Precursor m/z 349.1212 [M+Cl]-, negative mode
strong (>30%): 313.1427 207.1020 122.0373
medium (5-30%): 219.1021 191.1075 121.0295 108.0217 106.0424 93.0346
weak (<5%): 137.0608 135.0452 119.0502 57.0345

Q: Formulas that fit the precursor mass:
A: C19H22O4 (0.0 ppm), C16H23FO5 (-3.7 ppm), C20H18N4 (-4.3 ppm); 19 CHNOPSFCl formulas within 5 ppm
Q: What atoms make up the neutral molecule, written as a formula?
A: C19H22O4
Q: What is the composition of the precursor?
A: C19H22ClO4-
Q: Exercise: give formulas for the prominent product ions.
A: 207.1020 C12H15O3-, 191.1075 C12H15O2-, 122.0373 C7H6O2-
Q: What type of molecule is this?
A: Diarylheptanoids / Linear diarylheptanoids
Q: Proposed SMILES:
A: O=C(CCCCc1ccc(O)cc1)CCc1ccc(O)c(O)c1
Q: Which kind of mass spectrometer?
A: Orbitrap ID-X, MSn scans merged into one pseudo-MS2
Q: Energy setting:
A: stepped or merged NCE 15/20/40/60
